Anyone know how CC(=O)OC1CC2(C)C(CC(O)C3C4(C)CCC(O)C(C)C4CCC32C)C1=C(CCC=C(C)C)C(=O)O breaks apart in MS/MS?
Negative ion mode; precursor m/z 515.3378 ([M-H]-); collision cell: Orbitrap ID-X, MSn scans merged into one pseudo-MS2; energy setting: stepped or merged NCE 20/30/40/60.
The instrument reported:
[59.0135,20] [C2H3O2-] [185.0965,4] [C13H13O-] [205.1226,5] [C13H17O2-] [221.1539,100] [C14H21O2-] [393.3153,15] [C28H41O-] [455.3150,14] [C29H43O4-] [471.3463,5] [C30H47O4-] [515.3356,12] [C31H47O6-]
